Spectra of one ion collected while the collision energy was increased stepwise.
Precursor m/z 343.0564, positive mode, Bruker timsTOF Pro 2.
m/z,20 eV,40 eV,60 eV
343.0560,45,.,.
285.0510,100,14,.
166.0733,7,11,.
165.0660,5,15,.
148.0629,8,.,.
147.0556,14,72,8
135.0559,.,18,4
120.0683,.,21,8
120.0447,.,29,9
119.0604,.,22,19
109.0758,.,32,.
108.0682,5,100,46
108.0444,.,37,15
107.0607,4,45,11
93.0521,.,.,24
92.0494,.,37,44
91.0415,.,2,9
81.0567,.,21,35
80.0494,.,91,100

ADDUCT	[M+H]+
FRAGMENTS	285.0510 C12H11F2N2O2S+; 166.0733 C8H10N2O2+; 165.0660 C8H9N2O2+; 147.0556 C8H7N2O+; 120.0683 C7H8N2+; 120.0447 C7H6NO+; 119.0604 C7H7N2+; 109.0758 C6H9N2+
FORMULA	C14H12F2N2O4S
SMILES	O=C(CO)Nc1cccc(NS(=O)(=O)c2ccc(F)c(F)c2)c1
